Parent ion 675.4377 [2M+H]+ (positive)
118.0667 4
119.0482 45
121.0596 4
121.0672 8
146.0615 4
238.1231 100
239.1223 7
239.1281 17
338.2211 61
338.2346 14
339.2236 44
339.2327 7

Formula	C21H27N3O
Fragments	338.2211 C21H28N3O+, 238.1231 C16H16NO+, 119.0482 C8H7O+
Rdbe	10
Smiles	Cc1cccc(C(=O)Nc2ccc(CCN3CCN(C)CC3)cc2)c1
Instrument	Bruker timsTOF Pro 2
Collision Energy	60 eV
Ccs	276.8
